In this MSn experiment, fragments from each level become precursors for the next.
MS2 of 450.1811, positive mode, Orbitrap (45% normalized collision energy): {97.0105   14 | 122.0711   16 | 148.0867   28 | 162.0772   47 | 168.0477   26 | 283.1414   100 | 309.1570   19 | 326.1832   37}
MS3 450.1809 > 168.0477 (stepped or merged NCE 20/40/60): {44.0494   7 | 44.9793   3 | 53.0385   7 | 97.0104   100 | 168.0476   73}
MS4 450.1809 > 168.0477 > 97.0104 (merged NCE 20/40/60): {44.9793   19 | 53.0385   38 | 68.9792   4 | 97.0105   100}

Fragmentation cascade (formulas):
C21H24N9OS+ -(C13H14N8)-> C8H10NOS+ -(C3H5NO)-> C5H5S+
adduct: [M+H]+
formula: C21H23N9OS
smiles: O=C(Cc1cccs1)NCCn1ncc2c(N3CCN(c4ncccn4)CC3)ncnc21
